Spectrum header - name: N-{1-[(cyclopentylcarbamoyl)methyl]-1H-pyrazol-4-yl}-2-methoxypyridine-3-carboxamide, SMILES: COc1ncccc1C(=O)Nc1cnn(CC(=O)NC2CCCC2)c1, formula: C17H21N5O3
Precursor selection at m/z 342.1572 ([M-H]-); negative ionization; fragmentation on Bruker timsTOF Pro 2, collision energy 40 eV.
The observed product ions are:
tall, > 30 %: 107.0126 / 108.0204 / 122.0353 / 216.0653 / 233.1047
medium, 5–30 %: 78.0349 / 81.0325 / 95.0253 / 106.0295 / 178.0994 / 184.0384 / 189.0550 / 199.0625 / 204.0785 / 215.0583 / 342.1587
CCS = 185.8
